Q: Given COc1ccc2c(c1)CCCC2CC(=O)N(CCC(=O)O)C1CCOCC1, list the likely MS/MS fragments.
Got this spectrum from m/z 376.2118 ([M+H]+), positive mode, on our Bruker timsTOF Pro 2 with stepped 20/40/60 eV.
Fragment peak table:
large	161.0968 [C11H13O+]; 174.1133 [C8H16NO3+]
medium	146.0730 [C10H10O+]; 376.2118 [C21H30NO5+]
small	91.0544 [C7H7+]; 102.0551 [C4H8NO2+]; 119.0496 [C8H7O+]; 121.0651 [C8H9O+]
